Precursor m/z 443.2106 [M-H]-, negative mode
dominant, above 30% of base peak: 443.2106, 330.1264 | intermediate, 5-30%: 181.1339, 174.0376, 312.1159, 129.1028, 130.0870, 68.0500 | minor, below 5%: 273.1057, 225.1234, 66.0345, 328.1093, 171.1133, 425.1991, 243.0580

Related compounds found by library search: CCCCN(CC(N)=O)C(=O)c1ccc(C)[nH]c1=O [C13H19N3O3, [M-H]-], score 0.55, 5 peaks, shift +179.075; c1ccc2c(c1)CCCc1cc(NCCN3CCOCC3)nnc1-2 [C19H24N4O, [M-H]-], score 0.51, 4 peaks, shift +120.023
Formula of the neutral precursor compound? C23H32N4O3S
What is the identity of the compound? E3 ligase Ligand 1A
Top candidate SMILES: Cc1ncsc1-c1ccc(C(C)NC(=O)C2CC(O)CN2C(=O)C(N)C(C)(C)C)cc1
Which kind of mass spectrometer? Orbitrap ID-X
CE: stepped or merged NCE 20/45/60
